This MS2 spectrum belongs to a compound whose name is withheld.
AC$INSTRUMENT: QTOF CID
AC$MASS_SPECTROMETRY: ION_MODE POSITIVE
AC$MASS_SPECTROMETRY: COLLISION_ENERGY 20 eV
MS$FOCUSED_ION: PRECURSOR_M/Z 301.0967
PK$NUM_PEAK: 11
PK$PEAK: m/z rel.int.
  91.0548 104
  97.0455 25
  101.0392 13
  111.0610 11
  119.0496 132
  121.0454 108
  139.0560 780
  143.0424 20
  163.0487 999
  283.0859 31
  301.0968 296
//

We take [M+H]+, so the intact neutral weighs 301.0967 - 1.0073 = 300.0894 Da.
Of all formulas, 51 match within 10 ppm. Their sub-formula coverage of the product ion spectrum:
C9H10F2N8O2 -0.2 ppm, 100%
C10H14FN6O2P -1.9 ppm, 100%
C14H12F4N2O +2.8 ppm, 100%
C12H9FN8O +3.6 ppm, 100%
Fragment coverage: C14H12F4N2O equals C9H10F2N8O2. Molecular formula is C14H12F4N2O (+2.8 ppm, RDBE 8).
Major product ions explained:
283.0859 C14H11F4N2+, loss of water (H2O)
139.0560 C8H8FO+, loss of C6H5F3N2
119.0496 C8H7O+, loss of C6H6F4N2
With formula C14H12F4N2O, the structure that explains the spectrum is c1(C(F)(F)F)ccc(NC(CO)c2cccc(F)c2)nc1.
